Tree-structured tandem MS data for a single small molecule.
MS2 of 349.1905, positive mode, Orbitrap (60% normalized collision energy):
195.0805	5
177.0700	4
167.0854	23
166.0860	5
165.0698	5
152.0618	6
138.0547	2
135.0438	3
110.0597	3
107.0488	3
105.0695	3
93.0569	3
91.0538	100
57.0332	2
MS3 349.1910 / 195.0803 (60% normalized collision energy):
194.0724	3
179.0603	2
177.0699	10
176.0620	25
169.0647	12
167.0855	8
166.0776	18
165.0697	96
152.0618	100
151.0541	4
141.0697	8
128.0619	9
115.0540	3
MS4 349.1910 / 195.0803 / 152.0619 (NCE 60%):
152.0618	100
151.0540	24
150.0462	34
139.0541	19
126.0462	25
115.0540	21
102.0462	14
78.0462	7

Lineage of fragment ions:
C22H25N2O2+, minus C8H14N2O gives C14H11O+, minus C2H3O gives C12H8+
PRECURSOR_TYPE: [M+H]+. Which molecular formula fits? C22H24N2O2. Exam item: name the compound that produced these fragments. 1-[2-(benzyloxy)-3-ethoxyphenyl]-N-(pyridin-2-ylmethyl)methanamine. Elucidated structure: CCOc1cccc(CNCc2ccccn2)c1OCc1ccccc1.
